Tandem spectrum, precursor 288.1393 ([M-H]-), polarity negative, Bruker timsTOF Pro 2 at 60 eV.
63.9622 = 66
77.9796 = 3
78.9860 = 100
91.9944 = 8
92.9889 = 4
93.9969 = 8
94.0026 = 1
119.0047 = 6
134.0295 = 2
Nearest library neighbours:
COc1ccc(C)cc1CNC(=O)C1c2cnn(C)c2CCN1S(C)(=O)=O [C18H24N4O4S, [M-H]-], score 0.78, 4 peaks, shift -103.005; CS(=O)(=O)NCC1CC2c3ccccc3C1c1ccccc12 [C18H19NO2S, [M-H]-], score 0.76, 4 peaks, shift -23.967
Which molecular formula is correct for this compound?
C12H23N3O3S
Candidate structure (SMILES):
CC1CCN(C(=O)NCCS(=O)(=O)NC2CC2)CC1
So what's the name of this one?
N-[2-(cyclopropylsulfamoyl)ethyl]-4-methylpiperidine-1-carboxamide
